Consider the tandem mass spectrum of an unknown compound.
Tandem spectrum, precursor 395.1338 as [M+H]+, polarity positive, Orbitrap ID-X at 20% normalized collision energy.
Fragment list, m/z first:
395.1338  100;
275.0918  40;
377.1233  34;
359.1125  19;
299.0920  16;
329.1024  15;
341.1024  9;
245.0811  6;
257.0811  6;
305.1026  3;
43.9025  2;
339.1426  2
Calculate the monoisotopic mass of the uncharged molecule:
394.1264
Interpreted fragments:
377.1233 C19H21O8+; 359.1125 C19H19O7+; 275.0918 C15H15O5+
What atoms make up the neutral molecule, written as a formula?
C19H22O9
Compute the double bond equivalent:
9
Which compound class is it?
Organic oxygen compounds > Organooxygen compounds > Carbohydrates and carbohydrate conjugates
Please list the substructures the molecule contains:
ketone, phenol, alcohol, benzene ring
Output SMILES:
CC(=O)Cc1cc(=O)c2c(C)cc(O)c(C3OC(CO)C(O)C(O)C3O)c2o1
Identified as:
Aloeresin B
Typical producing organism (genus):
Aloe
